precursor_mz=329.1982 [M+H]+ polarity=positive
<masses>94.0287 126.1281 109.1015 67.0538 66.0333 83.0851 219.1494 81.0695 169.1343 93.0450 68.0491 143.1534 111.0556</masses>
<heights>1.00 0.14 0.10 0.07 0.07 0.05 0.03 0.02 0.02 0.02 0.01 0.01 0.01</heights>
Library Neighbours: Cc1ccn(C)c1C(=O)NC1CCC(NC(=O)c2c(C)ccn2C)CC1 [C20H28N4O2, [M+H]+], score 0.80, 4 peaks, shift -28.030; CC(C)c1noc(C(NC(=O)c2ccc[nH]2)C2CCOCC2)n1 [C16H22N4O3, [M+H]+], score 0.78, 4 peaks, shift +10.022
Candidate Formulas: C16H29N2O3P (-2.0 ppm), C18H24N4O2 (+3.0 ppm), C13H30FN2O4P (-5.5 ppm); 28 CHNOPSFCl formulas within 10 ppm
Formula: C18H24N4O2
Fragments: 126.1281 C8H16N+, 109.1015 C8H13+, 94.0287 C5H4NO+
Smiles: O=C(NCC(NC(=O)c1ccc[nH]1)C1CCCCC1)c1ccc[nH]1
Instrument: Bruker timsTOF Pro 2
Collision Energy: 60 eV
Ccs: 183.4
